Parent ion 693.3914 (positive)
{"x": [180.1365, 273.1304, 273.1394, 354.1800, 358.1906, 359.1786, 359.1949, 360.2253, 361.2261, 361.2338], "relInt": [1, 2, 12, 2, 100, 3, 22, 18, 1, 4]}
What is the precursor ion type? [2M+Na]+. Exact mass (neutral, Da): 335.2009. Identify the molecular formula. C18H26FN3O2. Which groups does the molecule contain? amide, urea, benzene ring, pyrrolidine, aryl fluoride. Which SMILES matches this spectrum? CC(C)NC(=O)N1CCCC1C(=O)NCCCc1cccc(F)c1. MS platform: Bruker timsTOF Pro 2. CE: 60 eV. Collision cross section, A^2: 259.7.
